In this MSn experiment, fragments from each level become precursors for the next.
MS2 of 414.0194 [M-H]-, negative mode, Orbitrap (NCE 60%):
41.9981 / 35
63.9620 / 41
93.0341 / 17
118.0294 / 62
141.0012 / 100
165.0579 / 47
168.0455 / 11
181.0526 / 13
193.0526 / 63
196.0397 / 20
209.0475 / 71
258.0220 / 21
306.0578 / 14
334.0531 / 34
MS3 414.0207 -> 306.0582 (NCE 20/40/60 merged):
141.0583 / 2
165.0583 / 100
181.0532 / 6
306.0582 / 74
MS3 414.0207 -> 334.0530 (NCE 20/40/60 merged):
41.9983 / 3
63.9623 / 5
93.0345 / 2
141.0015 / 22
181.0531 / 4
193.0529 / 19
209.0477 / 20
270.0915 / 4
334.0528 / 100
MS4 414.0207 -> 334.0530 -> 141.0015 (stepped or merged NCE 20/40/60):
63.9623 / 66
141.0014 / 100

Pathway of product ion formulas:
C20H13ClNO5S- -(C2HClO3)-> C18H12NO2S-
C20H13ClNO5S- -(CHClO2)-> C19H12NO3S- -(C13H7NO)-> C6H5O2S-
Molecular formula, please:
C20H14ClNO5S
Connectivity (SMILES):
Clc1ccc(S(=O)(=O)c2ccccc2)cc1C(=O)Nc1ccccc1C(=O)O
